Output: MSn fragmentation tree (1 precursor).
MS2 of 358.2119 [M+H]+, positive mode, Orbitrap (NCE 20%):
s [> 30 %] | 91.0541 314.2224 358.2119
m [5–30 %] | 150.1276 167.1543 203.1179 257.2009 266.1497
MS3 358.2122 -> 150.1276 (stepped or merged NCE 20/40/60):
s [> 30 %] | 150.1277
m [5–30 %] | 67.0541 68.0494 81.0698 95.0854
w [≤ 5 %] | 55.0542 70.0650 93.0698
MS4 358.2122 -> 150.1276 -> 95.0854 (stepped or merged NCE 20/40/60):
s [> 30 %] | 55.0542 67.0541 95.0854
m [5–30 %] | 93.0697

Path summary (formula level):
C20H28N3O3+ -(C10H12N2O3)-> C10H16N+ -(C3H5N)-> C7H11+
Q: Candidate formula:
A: C20H27N3O3
Q: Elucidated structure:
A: O=C(NCC(=O)N1CC(N2CC3CCCC3C2)C1)OCc1ccccc1
